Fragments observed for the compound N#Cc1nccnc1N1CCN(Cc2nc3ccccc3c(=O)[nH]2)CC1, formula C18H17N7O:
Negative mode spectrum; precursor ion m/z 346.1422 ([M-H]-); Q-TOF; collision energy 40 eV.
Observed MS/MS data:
{"ms2": [[119.037,100,"C5H3N4-"],[200.084,53,"C11H10N3O-"],[158.049,43,"C7H4N5-"],[159.056,23,"C9H7N2O-"],[214.099,22,"C12H12N3O-"],[145.040,8,"C8H5N2O-"],[92.025,5,"C4H2N3-"],[184.050,3,"C10H6N3O-"]]}
CCS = 185.8
